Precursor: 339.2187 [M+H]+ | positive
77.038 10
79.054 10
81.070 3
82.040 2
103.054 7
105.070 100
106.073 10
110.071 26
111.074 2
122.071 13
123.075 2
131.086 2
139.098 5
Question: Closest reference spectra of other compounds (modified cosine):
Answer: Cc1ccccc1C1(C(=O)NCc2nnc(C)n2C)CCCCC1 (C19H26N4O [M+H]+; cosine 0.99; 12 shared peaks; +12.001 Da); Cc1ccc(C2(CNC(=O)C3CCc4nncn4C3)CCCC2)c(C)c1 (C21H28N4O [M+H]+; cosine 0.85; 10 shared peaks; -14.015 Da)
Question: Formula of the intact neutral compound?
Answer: C20H26N4O
Question: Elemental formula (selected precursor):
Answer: C20H27N4O+
Question: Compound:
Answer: 1-(2-methylphenyl)-N-({5H,6H,7H-pyrrolo[2,1-c][1,2,4]triazol-3-yl}methyl)cyclohexane-1-carboxamide
Question: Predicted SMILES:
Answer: Cc1ccccc1C1(C(=O)NCc2nnc3n2CCC3)CCCCC1
Question: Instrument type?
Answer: Bruker timsTOF Pro 2
Question: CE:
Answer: 60 eV
Question: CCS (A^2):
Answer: 185.9
